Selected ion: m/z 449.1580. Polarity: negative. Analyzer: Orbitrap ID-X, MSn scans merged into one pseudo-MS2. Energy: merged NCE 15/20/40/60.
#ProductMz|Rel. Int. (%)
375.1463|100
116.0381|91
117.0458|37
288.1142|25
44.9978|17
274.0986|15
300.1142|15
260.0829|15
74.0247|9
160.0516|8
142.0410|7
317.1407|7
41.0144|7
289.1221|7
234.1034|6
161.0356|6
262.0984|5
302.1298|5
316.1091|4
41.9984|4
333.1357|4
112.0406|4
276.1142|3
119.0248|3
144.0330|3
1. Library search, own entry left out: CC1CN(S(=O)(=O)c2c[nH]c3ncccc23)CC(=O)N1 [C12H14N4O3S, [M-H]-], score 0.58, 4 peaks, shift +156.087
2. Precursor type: [M+HCOO]-
3. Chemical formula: C21H20N6O3
4. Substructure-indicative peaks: 41.9984 = cyanate
5. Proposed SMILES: O=C1COCC(CC2CN(C(=O)c3cccc(-n4cnnn4)c3)c3ccccc32)N1
